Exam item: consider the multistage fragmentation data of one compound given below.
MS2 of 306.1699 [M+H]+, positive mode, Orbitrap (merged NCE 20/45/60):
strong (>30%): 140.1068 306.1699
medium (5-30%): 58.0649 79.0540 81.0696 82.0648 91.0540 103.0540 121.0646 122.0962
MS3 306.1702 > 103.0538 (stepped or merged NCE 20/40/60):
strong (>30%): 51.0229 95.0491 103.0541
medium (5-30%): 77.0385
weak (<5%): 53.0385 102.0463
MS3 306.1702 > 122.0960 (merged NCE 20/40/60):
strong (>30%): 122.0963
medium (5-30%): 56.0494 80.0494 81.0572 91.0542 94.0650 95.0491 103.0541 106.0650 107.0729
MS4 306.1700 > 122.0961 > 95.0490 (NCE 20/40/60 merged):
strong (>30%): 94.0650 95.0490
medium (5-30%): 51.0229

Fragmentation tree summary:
C17H24NO4+ -(C9H17NO4)-> C8H7+
C17H24NO4+ -(C9H12O4)-> C8H12N+
1. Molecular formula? C17H23NO4
2. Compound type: Alkaloids and derivatives > Tropane alkaloids
3. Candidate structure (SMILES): CN1C2CC(OC(=O)C(CO)c3ccccc3)CC1C(O)C2
4. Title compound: anisodamine
